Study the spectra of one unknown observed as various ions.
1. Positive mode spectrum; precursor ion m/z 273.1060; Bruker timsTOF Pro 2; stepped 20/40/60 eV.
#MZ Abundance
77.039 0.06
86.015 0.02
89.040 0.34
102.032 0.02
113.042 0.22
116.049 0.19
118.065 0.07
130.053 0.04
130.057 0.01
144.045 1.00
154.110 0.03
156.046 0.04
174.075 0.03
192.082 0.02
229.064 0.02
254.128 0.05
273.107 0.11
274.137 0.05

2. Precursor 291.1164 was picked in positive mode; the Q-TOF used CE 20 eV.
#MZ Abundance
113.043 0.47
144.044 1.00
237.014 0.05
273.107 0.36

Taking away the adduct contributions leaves 290.1093 from 273.1060 as [M+H-H2O]+, 290.1091 from 291.1164 as [M+H]+.
From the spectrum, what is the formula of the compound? C15H18N2O2S. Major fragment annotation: from the [M+H-H2O]+ precursor, 144.045 C9H6NO+; 118.065 C8H8N+; 116.049 C8H6N+; 113.042 C6H9S+; 77.039 C6H5+. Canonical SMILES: c1(C(=O)NCC2(O)CCSCC2)cc2ccccc2[nH]1.
